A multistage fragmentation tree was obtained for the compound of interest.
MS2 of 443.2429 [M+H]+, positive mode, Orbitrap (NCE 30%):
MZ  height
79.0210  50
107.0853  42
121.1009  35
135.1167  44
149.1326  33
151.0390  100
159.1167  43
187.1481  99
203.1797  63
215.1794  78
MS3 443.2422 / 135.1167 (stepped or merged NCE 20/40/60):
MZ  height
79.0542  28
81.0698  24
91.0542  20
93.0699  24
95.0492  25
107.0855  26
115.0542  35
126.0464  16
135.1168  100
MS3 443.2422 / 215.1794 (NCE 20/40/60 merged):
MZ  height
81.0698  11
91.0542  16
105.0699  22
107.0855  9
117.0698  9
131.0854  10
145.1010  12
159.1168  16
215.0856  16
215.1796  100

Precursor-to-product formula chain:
C26H35O6+, minus C16H20O6 gives C10H15+
C26H35O6+, minus C10H12O6 gives C16H23+
Question: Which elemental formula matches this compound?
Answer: C26H34O6
Question: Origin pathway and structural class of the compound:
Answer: Terpenoids > Steroids
Question: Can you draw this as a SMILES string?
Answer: CC(=O)OC1C(c2ccc(=O)oc2)C2(C)CCC3C(CCC4CC(O)CCC43C)C23OC13
Question: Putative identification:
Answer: Cinobufagin
Question: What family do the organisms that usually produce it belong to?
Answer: Bufonidae
